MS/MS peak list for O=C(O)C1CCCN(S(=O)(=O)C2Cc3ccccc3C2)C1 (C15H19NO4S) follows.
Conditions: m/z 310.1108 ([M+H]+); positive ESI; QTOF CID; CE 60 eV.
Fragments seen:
(84.0809; 12) [C5H10N+] (91.0551; 56) [C7H7+] (115.0552; 100) [C9H7+] (117.0709; 68) [C9H9+]
